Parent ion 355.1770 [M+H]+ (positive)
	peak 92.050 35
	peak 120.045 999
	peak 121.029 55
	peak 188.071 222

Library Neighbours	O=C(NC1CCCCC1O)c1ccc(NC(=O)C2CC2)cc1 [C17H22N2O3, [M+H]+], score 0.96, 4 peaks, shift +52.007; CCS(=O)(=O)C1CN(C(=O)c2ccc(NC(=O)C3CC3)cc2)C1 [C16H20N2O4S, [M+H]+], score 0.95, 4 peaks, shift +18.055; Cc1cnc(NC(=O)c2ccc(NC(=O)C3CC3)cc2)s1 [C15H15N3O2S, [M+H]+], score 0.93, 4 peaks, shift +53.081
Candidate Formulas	C19H22N4O3 (+1.5 ppm), C10H27N8O2PS (-5.1 ppm), C19H25ClF2N2 (+6.5 ppm), C13H27ClN4O5 (+7.7 ppm); 54 CHNOPSFCl formulas within 10 ppm
Formula	C19H22N4O3
Groups	amide; benzene ring; piperidine
Smiles	Cc1noc(C2CCN(C(=O)c3ccc(NC(=O)C4CC4)cc3)CC2)n1
Instrument	Bruker timsTOF Pro 2
Collision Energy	40 eV
Ccs	196.8
